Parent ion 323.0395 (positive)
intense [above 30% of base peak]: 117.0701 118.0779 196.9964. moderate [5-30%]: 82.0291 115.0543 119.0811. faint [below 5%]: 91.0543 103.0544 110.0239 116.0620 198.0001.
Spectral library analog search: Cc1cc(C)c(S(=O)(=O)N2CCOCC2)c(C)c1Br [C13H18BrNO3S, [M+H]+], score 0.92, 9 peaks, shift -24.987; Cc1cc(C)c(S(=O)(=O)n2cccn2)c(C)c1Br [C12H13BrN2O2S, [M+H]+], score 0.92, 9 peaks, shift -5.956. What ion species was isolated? [M+H]+. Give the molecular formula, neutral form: C14H15BrN2O2. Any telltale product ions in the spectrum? 91.0543 = benzyl/tropylium. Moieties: amide; benzene ring; aryl bromide. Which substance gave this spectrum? N-[2-(3-bromo-2-methylphenyl)ethyl]-2-(1,2-oxazol-3-yl)acetamide. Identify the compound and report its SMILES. Cc1c(Br)cccc1CCNC(=O)Cc1ccon1. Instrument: Bruker timsTOF Pro 2. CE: 40 eV. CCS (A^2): 163.1.
